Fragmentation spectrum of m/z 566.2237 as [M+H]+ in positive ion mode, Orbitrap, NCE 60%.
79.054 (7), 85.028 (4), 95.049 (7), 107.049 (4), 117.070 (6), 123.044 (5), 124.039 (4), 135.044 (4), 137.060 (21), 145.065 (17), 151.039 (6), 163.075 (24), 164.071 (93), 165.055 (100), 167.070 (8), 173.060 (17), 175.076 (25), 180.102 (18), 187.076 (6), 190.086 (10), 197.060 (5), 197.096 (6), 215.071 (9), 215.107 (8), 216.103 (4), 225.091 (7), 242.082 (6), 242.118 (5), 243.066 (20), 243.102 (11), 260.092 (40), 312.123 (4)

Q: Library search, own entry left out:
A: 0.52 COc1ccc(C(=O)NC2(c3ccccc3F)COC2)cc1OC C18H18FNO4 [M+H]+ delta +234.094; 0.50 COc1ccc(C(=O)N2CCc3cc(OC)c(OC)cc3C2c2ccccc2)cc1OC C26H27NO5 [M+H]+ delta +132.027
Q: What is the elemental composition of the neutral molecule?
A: C27H35NO12
Q: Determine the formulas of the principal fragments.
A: 260.092 C14H14NO4+, 165.055 C9H9O3+, 164.071 C9H10NO2+
Q: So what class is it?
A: Lipids and lipid-like molecules > Prenol lipids > Terpene glycosides
Q: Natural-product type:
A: Alkaloids / Tyrosine alkaloids / Terpenoid tetrahydroisoquinoline alkaloids
Q: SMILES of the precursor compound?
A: C=CC1C(OC2OC(CO)C(O)C(O)C2O)OC=C(C(=O)OC)C1CC1c2cc(O)c(O)cc2CCN1C(C)=O
Q: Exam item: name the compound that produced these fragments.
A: Ipecoside
